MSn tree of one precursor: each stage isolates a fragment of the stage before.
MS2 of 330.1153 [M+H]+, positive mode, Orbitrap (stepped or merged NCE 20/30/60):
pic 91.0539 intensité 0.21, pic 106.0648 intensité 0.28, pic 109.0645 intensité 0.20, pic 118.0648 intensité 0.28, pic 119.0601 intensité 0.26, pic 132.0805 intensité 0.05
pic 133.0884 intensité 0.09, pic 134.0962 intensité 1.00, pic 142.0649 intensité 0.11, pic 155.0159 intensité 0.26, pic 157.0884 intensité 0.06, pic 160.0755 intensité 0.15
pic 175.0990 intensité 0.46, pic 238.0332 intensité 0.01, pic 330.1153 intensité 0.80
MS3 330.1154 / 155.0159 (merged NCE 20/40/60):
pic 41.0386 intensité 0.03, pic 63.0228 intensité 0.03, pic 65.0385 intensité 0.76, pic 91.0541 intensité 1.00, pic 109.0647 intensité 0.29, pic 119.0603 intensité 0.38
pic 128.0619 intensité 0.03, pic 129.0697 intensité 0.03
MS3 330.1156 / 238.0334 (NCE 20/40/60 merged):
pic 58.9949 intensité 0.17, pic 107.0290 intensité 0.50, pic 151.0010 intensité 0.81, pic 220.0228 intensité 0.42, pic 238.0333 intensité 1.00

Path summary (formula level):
C18H20NO3S+, minus C11H13NO gives C7H7O2S+
C18H20NO3S+, minus C4H12O2 gives C14H8NOS+
{"formula": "C18H19NO3S", "smiles": "Cc1ccc(S(=O)(=O)CC(=O)N2c3ccccc3CC2C)cc1"}
